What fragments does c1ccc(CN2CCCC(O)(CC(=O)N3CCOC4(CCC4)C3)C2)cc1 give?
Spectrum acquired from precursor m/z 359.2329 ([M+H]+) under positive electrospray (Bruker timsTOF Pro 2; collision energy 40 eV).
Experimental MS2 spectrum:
91.054	59	C7H7+
96.081	6	C6H10N+
120.081	3	C8H10N+
123.068	4	C7H9NO+
186.128	100	C13H16N+
188.141	3
190.123	2	C12H16NO+
214.123	9	C14H16NO+
222.149	2	C13H20NO2+
234.149	4	C14H20NO2+
250.167	2	C14H22N2O2+
341.223	16	C21H29N2O2+
